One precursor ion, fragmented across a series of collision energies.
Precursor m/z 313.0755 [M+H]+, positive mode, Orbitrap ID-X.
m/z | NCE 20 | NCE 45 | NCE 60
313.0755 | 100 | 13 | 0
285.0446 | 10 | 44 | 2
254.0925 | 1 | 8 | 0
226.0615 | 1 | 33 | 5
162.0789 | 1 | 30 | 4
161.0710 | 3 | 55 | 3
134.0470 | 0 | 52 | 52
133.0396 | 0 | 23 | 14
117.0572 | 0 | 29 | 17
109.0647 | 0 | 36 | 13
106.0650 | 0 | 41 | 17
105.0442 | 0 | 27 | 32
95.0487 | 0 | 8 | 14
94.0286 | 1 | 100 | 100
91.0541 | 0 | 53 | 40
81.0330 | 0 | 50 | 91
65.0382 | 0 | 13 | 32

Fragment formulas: 285.0446 C13H9N4O2S+, 109.0647 C7H9O+, 95.0487 C6H7O+, 91.0541 C7H7+, 65.0382 C5H5+. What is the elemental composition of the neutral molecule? C15H12N4O2S. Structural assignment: CCOc1cccc(-c2nn3c(-c4ccco4)nnc3s2)c1.
